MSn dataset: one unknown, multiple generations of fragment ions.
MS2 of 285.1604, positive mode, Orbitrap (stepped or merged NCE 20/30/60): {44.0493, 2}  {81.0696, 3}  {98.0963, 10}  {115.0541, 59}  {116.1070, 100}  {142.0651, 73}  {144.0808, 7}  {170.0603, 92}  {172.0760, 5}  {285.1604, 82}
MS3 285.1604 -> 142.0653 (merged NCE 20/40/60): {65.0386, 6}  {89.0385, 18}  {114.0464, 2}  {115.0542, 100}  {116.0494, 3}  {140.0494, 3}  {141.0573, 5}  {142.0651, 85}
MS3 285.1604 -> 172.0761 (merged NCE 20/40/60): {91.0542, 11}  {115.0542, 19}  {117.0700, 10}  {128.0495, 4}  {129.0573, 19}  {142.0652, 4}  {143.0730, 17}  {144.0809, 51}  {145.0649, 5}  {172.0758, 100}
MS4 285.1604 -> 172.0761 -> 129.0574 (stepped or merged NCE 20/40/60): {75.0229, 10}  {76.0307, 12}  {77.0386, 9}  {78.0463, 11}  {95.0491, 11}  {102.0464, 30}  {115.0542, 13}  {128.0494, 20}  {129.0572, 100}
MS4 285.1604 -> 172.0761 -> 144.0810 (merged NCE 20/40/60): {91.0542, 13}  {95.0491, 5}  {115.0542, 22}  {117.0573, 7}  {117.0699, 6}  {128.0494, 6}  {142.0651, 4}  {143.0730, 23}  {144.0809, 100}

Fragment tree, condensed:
C17H21N2O2+ -(C7H13NO2)-> C10H8N+
C17H21N2O2+ -(C6H11NO)-> C11H10NO+ -(C2H3O)-> C9H7N+
C17H21N2O2+ -(C6H11NO)-> C11H10NO+ -(CO)-> C10H10N+
ADDUCT: [M+H]+
FORMULA: C17H20N2O2
SMILES: c1cccc2ncc(C(=O)N3CCCCC3CO)c(C)c12
